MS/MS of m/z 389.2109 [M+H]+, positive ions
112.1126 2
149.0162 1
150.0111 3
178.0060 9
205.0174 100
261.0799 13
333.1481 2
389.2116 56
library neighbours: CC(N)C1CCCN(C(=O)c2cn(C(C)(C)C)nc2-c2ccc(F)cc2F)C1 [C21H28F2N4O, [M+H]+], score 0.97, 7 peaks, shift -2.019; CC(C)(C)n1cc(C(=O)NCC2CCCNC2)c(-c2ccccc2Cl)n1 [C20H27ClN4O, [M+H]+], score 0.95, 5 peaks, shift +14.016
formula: C21H29ClN4O
fragments: 261.0799 C14H14ClN2O+; 205.0174 C10H6ClN2O+
smiles: C(CNC(=O)c1cn(C(C)(C)C)nc1-c1ccccc1Cl)C1CCCNC1
instrument: Bruker timsTOF Pro 2
collision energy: 20/40/60 eV combined
ccs: 199.3
